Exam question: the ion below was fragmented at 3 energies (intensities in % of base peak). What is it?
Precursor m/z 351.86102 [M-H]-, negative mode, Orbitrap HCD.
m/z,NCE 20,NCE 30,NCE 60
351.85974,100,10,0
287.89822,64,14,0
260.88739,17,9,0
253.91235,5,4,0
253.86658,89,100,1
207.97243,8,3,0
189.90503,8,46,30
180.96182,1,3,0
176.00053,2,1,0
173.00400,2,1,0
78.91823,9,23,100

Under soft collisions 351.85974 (C8H4BrClN3O2S2-) leads; under hard collisions 78.91823 (Br-) leads.
{"fragments": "253.86658 C5H2BrClNO2S-; 189.90503 C5H2BrClN-; 78.91823 Br-", "formula": "C8H5BrClN3O2S2", "smiles": "O=S(=O)(Nc1nccs1)c1cnc(Cl)c(Br)c1"}
